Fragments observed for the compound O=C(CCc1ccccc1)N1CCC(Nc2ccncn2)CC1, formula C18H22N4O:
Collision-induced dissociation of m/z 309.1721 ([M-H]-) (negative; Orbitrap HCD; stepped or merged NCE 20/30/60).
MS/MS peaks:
{"x": [177.114, 309.172, 94.041, 120.057], "relInt": [100, 62, 47, 6], "label": ["C9H13N4-", "C18H21N4O-", "C4H4N3-", "C6H6N3-"]}
